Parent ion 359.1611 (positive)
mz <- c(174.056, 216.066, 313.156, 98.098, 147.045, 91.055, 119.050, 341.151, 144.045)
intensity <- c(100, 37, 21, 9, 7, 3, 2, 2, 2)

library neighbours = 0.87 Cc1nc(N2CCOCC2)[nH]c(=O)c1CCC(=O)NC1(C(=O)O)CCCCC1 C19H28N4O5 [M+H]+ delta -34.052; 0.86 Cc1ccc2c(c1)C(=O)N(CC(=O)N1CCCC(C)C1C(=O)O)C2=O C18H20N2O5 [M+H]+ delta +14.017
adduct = [M+H]+
candidate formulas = C20H26N2S2 (+0.2 ppm), C19H22N2O5 (+2.7 ppm), C12H27FN4O3S2 (+8.3 ppm); 72 CHNOPSFCl formulas within 10 ppm
formula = C19H22N2O5
neutral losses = CH2O2 (formic acid (or H2O + CO)) to 313.156
groups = carboxylic acid; amide; imide; benzene ring
smiles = Cc1ccc2c(c1)C(=O)N(CCC(=O)NC1(C(=O)O)CCCCC1)C2=O
instrument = Bruker timsTOF Pro 2
collision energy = stepped 20/40/60 eV
ccs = 188.7
